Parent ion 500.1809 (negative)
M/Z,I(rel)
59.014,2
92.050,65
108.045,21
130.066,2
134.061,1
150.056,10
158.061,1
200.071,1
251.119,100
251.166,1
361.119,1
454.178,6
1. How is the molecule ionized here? [M+HCOO]-
2. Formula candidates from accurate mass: C14H29F4N5O5S (+0.3 ppm), C19H26F5N3O4 (-3.6 ppm), C27H25N3O4 (-4.0 ppm), C15H30F4N3O6P (+4.1 ppm); 97 CHNOPSFCl formulas within 5 ppm
3. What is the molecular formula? C27H25N3O4
4. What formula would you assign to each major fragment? 454.178 C27H24N3O4-, 251.119 C16H15N2O-, 150.056 C8H8NO2-, 108.045 C6H6NO-, 92.050 C6H6N-
5. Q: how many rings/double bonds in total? 17
6. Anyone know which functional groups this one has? amide, benzene ring
7. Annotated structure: CC(=O)N1CC(C(=O)N2c3ccccc3CCC2C(=O)Nc2ccccc2)Oc2ccccc21
8. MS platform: Orbitrap ID-X
9. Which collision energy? NCE 15/20/60 merged
